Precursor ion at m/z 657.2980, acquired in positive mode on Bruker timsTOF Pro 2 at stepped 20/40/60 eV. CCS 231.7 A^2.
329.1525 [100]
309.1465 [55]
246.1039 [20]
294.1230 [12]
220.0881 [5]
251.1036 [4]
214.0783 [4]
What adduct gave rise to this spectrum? [2M+H]+. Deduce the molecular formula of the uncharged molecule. C16H17FN6O. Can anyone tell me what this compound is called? 5-fluoro-4-[(2S,4R)-4-methoxy-2-(4-methyl-4H-1,2,4-triazol-3-yl)pyrrolidin-1-yl]quinazoline. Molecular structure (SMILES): COC1CC(c2nncn2C)N(c2ncnc3cccc(F)c23)C1.
